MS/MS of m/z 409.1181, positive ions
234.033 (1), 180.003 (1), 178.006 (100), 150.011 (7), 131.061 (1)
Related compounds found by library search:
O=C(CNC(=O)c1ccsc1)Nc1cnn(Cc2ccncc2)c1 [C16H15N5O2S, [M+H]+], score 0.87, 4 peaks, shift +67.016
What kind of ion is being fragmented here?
[M+H]+
Monoisotopic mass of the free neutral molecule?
408.1102
Possible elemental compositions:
C20H17ClN6O2 (+1.6 ppm), C12H24Cl2F2N6OS (+7.6 ppm), C17H25FO6S2 (+7.8 ppm); 208 CHNOPSFCl formulas within 10 ppm
What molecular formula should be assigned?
C20H17ClN6O2
What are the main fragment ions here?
178.006 C9H5ClNO+, 150.011 C8H5ClN+
Proposed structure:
CCc1onc(-c2ccccc2Cl)c1C(=O)NCc1nnnn1-c1ccccc1
Common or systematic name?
3-(2-chlorophenyl)-5-ethyl-N-[(1-phenyl-1H-1,2,3,4-tetrazol-5-yl)methyl]-1,2-oxazole-4-carboxamide
MS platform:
Bruker timsTOF Pro 2
Collision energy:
40 eV
CCS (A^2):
191.1
